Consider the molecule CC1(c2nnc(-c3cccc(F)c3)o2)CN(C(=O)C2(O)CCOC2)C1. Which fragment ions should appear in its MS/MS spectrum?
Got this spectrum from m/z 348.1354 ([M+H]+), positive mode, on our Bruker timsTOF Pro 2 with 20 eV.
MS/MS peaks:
intense [above 30% of base peak]	205.078 [C11H10FN2O+], 234.105 [C12H13FN3O+], 348.136 [C17H19FN3O4+]
moderate [5-30%]	97.029, 260.084 [C13H11FN3O2+], 330.126 [C17H17FN3O3+]
faint [below 5%]	232.089 [C12H11FN3O+]
Ion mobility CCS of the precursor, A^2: 184.5
